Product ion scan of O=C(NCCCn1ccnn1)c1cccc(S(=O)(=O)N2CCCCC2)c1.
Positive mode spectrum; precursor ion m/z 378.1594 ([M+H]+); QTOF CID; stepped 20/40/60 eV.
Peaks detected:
30-100%: [252.070, 309.128]
5-30%: [105.034, 121.029, 168.997, 176.108, 378.160]
0-5%: [77.039, 84.081, 161.084, 178.087, 204.103]
